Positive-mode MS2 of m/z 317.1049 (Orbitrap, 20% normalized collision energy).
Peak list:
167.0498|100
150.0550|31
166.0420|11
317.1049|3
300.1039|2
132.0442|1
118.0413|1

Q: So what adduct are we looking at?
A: [M+H]+
Q: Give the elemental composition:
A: C17H17ClN2O2
Q: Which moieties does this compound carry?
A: amide; aniline nitrogen; benzene ring; aryl chloride
Q: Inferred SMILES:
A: C(=O)(NO)c1ccc(CN2CCCc3cc(Cl)ccc32)cc1
